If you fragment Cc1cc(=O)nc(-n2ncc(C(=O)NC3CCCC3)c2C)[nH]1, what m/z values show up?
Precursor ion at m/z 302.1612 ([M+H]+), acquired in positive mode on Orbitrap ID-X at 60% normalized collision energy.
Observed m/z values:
217.072	72	C10H9N4O2+
194.129	37	C10H16N3O+
175.061	83	C8H7N4O+
134.035	79	C6H4N3O+
126.066	241	C5H8N3O+
109.039	999	C5H5N2O+
83.060	108	C4H7N2+
69.069	61	C5H9+
69.008	214
68.013	73	C3H2NO+
